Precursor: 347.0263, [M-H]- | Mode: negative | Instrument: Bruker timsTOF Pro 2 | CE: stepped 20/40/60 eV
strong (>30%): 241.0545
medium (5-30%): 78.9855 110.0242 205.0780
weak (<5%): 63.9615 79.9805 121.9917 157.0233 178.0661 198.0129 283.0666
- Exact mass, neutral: 348.0347
- Composition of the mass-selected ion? C13H13ClFN2O4S-
- Assign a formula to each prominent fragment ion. 283.0666 C13H13ClFN2O2-, 205.0780 C11H10FN2O-, 198.0129 C9H6ClFNO-, 110.0242 C5H4NO2-, 78.9855 CH3O2S-
- Any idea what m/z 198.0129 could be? C9H6ClFNO-
- Which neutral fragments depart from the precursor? O2S (sulfur dioxide) to 283.0666
- Molecular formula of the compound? C13H14ClFN2O4S
- What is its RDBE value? 7
- Functional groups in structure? amide, lactam, benzene ring, aryl fluoride, aryl chloride
- Name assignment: (3R)-N-[(2-chloro-4-fluorophenyl)methyl]-N-methyl-1,1,5-trioxo-1lambda6-thiomorpholine-3-carboxamide
- Candidate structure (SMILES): CN(Cc1ccc(F)cc1Cl)C(=O)C1CS(=O)(=O)CC(=O)N1
